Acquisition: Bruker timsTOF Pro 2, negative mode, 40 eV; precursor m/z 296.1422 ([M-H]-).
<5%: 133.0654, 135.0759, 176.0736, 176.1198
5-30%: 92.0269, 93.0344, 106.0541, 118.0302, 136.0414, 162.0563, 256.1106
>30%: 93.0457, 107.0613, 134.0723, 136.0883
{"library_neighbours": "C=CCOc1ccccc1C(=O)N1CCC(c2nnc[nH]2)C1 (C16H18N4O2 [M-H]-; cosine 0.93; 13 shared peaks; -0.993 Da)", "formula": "C17H19N3O2", "fragments": "136.0883 C7H10N3-, 134.0723 C7H8N3-, 93.0457 C5H5N2-", "smiles": "C=CCOc1ccccc1C(=O)N1CCC(c2ncc[nH]2)C1"}
